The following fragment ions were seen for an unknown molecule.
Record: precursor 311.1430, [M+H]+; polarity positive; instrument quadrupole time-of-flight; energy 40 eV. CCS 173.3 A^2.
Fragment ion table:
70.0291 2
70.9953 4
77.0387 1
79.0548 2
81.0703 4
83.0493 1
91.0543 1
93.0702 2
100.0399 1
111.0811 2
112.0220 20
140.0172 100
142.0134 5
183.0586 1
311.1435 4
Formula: C15H22N2O3S
Smiles: Cc1nc(C)c(C(=O)N2CCOCC3(CCOCC3)C2)s1
